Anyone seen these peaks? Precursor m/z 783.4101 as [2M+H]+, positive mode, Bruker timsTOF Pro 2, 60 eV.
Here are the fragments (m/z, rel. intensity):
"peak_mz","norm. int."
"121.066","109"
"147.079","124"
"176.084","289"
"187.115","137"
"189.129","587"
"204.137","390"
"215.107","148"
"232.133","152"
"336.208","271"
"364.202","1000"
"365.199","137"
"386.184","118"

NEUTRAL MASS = 391.2008
PRECURSOR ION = C44H51N10O4+
FRAGMENTS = 232.133 C14H18NO2+, 204.137 C13H18NO+, 189.129 C13H17O+
FORMULA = C22H25N5O2
RDBE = 13
GROUPS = amide; methoxy; benzene ring; pyrrolidine
SMILES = COc1cccc(C2CCN(C(=O)Cn3nnc(-c4ccccc4)n3)C2(C)C)c1
